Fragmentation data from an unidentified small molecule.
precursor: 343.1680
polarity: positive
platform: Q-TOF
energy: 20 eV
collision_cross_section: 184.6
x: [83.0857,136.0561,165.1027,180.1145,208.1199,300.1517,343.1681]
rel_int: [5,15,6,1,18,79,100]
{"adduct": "[M+H]+", "neutral_mass": "342.1604", "fragments": "165.1027 C9H13N2O+; 83.0857 C6H11+", "formula": "C17H19FN6O", "smiles": "c1(F)ccc(-c2nnn(Cc3noc(C4CCCCC4)n3)n2)cc1C"}
